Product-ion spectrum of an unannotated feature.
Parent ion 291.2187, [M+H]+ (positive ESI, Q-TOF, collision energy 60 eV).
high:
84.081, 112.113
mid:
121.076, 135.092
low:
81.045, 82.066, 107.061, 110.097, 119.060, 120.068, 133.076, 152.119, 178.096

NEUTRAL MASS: 290.2107
PRECURSOR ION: C16H27N4O+
FRAGMENTS: 135.092 C8H11N2+, 121.076 C7H9N2+, 112.113 C7H14N+, 110.097 C7H12N+, 84.081 C5H10N+
DIAGNOSTIC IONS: 84.081 = tetrahydropyridinium (piperidine type)
FORMULA: C16H26N4O
RDBE: 6
GROUPS: amide, tertiary amine, piperidine, imidazole
SMILES: CCN1CCCCC1C(=O)NCC1CCn2ccnc2C1
